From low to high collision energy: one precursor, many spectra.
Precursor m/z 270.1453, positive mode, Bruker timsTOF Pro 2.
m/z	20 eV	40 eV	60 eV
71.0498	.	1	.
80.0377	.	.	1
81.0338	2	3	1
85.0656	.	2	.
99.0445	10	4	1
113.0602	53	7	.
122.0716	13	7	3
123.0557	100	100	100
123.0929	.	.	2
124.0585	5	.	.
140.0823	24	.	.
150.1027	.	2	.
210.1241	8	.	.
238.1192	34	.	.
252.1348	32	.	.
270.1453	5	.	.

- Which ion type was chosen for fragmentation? [M+H]+
- Annotate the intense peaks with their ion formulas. 252.1348 C12H18N3O3+; 238.1192 C11H16N3O3+; 140.0823 C6H10N3O+; 123.0557 C6H7N2O+; 122.0716 C6H8N3+; 113.0602 C6H9O2+; 99.0445 C5H7O2+
- Deduce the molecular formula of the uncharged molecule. C12H19N3O4
- Structure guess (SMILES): COCC(C)(CC(=O)O)NC(=O)c1cc(C)n(C)n1
